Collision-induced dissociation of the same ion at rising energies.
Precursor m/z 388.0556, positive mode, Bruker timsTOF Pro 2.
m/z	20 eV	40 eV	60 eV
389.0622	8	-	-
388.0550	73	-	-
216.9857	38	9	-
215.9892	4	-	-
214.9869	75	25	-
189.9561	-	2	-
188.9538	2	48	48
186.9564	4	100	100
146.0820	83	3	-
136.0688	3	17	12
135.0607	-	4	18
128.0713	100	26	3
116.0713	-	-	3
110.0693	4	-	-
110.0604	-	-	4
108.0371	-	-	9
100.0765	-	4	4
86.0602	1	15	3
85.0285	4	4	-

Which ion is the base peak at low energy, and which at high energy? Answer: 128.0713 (C6H10NO2+) and 186.9564 (C7H5BrF+), respectively.
Question: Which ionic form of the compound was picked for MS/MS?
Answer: [M+H]+
Question: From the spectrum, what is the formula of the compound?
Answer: C16H19BrFNO4
Question: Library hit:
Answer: 2-{4-[3-(3-bromo-4-fluorophenyl)-2-methylpropanoyl]morpholin-2-yl}acetic acid
Question: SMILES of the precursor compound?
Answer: CC(Cc1ccc(F)c(Br)c1)C(=O)N1CCOC(CC(=O)O)C1
